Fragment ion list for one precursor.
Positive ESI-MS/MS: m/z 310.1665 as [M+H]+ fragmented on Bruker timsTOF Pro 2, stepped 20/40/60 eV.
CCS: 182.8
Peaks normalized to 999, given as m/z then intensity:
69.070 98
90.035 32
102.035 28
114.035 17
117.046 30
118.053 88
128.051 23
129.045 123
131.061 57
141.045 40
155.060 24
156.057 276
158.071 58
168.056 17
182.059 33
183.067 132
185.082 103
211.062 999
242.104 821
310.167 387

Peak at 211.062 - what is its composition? C11H7N4O+. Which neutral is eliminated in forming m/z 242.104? C5H8. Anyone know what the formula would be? C17H19N5O. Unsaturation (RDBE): 11. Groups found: amide; nitrile; benzene ring; pyrazole. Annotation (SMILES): CC(C1CC1)N(C)C(=O)c1ccc(-n2ncc(C#N)c2N)cc1.
